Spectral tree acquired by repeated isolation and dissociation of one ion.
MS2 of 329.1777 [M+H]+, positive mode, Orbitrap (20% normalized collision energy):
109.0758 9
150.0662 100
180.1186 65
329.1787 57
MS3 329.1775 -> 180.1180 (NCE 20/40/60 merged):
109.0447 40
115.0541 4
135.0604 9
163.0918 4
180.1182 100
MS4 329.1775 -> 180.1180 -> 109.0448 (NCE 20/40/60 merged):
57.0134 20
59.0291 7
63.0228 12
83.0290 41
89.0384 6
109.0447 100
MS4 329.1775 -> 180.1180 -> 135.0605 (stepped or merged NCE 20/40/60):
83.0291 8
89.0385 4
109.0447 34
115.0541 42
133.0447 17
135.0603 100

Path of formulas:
C18H22FN4O+ -(C7H7N3O)-> C11H15FN+ -(C4H9N)-> C7H6F+
C18H22FN4O+ -(C7H7N3O)-> C11H15FN+ -(C2H7N)-> C9H8F+
formula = C18H21FN4O
smiles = CCc1ncc(NC(=O)N2CCC(Cc3ccc(F)cc3)C2)cn1
name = N-(2-ethylpyrimidin-5-yl)-3-[(4-fluorophenyl)methyl]pyrrolidine-1-carboxamide
